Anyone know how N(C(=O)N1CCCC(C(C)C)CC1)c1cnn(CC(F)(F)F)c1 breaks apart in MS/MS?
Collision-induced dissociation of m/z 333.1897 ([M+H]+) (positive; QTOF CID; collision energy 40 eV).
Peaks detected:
142.1598 (100, C9H20N+), 168.1391 (49, C10H18NO+), 126.0920 (43, C7H12NO+), 83.0858 (28, C6H11+), 192.0387 (25, C6H5F3N3O+), 112.0763 (25, C6H10NO+), 126.1282 (24, C8H16N+), 84.0816 (19, C5H10N+)
